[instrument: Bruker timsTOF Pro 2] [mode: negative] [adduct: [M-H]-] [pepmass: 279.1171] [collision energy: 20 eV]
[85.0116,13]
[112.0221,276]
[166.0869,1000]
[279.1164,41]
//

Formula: C14H20N2O2S
Precursor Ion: C14H19N2O2S-
Fragments: 166.0869 C9H12NO2-, 112.0221 C5H6NS-
Groups: alcohol; urea; thiophene
Smiles: Cc1ccc(NC(=O)NC2C3CCC(C3)C2CO)s1
